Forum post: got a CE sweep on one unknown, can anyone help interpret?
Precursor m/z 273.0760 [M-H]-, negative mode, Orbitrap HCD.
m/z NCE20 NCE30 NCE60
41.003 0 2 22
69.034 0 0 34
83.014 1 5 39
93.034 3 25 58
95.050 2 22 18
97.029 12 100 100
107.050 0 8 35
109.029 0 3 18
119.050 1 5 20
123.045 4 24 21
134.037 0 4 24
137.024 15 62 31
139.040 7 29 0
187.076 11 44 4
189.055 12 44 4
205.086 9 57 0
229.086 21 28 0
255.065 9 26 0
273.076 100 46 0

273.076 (C15H13O5-) is most intense at low collision energy but is overtaken by 97.029 (C5H5O2-) at high collision energy.
Which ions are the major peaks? 255.065 C15H11O4-; 229.086 C14H13O3-; 205.086 C12H13O3-; 187.076 C12H11O2-; 139.040 C7H7O3-; 137.024 C7H5O3-; 134.037 C8H6O2-; 123.045 C7H7O2-. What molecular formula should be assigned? C15H14O5. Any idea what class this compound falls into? Flavonoids / Flavans. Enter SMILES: Oc1ccc(C2Oc3cc(O)cc(O)c3CC2O)cc1. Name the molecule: (+)-Afzelechin.
